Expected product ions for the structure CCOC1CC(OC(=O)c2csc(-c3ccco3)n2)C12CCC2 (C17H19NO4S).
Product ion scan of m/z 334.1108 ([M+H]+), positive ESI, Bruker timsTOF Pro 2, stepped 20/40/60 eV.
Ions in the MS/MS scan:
strong (>30%): 77.0388 91.0545 93.0701 111.0807
medium (5-30%): 67.0546 81.0700 83.0857 95.0858 106.0293 139.1122 177.9963 196.0067
weak (<5%): 65.0389 79.0545 85.0648
